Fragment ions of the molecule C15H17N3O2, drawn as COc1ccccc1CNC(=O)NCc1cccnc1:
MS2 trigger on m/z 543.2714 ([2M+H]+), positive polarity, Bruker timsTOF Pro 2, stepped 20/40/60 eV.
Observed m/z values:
272.140 100
135.055 21
121.065 27
109.076 4
91.054 2
CCS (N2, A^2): 211.8
